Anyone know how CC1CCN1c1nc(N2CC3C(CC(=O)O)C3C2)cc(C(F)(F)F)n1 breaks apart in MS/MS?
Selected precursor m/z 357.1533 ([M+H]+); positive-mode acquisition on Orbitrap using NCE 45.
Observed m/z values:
- 53.038 0.073 (C4H5+)
- 55.054 0.092 (C4H7+)
- 79.054 0.100 (C6H7+)
- 81.033 0.218 (C5H5O+)
- 107.049 0.080 (C7H7O+)
- 191.053 0.236 (C6H6F3N4+)
- 203.053 0.137 (C7H6F3N4+)
- 217.070 0.079 (C8H8F3N4+)
- 243.085 0.057 (C10H10F3N4+)
- 255.085 0.607 (C11H10F3N4+)
- 269.100 0.092 (C12H12F3N4+)
- 315.106 1.000 (C13H14F3N4O2+)
